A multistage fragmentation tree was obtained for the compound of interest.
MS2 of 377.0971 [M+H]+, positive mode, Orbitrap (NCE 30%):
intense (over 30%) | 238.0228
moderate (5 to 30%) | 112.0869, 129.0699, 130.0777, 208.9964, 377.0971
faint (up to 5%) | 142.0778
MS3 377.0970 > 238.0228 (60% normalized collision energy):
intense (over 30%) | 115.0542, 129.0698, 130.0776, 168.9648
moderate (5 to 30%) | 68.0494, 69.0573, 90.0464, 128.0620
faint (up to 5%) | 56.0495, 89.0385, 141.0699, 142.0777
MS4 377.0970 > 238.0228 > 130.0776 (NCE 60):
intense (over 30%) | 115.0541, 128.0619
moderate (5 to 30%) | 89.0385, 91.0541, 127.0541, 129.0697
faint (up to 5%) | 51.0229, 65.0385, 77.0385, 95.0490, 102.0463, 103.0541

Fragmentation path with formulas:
C17H22BrN4O+ -(C6H9N3O)-> C11H13BrN+ -(CH3BrN)-> C10H10+
Formula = C17H21BrN4O
Smiles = Cc1n[nH]c(C)c1NC(=O)CN1CCCC1c1cccc(Br)c1
